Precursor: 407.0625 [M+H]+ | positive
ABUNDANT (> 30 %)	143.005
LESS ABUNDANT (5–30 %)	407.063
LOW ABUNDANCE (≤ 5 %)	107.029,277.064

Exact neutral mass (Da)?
406.0554
What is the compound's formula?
C19H16ClFN2O3S
rdbe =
12
Can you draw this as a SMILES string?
COc1ccc(-n2ccnc(SCc3ccc(F)cc3Cl)c2=O)cc1OC
Instrument:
Orbitrap ID-X
CE:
stepped or merged NCE 20/30/60
